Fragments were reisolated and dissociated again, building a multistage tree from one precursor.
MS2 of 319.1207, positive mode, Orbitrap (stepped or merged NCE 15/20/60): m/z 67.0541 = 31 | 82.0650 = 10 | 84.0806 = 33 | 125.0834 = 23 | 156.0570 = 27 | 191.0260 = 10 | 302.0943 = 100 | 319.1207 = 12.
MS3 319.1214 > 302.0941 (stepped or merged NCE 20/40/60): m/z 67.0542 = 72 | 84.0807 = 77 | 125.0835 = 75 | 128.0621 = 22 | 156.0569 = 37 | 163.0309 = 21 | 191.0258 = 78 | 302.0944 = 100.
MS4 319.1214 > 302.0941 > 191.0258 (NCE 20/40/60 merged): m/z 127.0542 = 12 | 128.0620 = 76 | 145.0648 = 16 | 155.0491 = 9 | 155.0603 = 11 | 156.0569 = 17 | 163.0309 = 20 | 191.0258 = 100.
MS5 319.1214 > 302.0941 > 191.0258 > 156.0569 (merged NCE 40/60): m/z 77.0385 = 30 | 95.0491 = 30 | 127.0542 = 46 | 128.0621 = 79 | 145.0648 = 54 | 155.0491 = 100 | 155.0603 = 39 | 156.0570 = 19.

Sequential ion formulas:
C17H20ClN2O2+ -(H3N)-> C17H17ClNO2+ -(C6H9NO)-> C11H8ClO+ -(Cl)-> C11H8O+
adduct: [M+H]+
formula: C17H19ClN2O2
smiles: C(Oc1ccc(Cl)c2ccccc12)C(=O)NCC(N)C1CC1
